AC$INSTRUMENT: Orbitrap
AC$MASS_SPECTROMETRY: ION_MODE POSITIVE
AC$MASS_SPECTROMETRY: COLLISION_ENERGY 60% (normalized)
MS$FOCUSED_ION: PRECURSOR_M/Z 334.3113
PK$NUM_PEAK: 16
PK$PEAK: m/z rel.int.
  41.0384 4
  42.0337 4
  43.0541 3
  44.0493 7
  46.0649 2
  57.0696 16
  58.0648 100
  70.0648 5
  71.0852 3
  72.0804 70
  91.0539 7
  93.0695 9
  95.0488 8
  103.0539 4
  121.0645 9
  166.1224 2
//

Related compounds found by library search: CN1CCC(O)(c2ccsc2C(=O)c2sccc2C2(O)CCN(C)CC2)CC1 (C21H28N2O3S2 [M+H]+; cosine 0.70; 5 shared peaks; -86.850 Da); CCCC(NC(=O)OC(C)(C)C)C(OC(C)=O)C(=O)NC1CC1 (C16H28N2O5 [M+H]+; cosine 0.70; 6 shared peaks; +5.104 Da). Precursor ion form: [M]+. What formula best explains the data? C22H40NO+. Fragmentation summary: 121.0645 C8H9O+; 95.0488 C6H7O+; 93.0695 C7H9+; 91.0539 C7H7+; 72.0804 C4H10N+; 58.0648 C3H8N+; 57.0696 C4H9+; 44.0493 C2H6N+. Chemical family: Benzenoids > Phenol ethers. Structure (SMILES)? c1ccccc1OCC[N+](C)(C)CCCCCCCCCCCC. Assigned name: Domiphen.
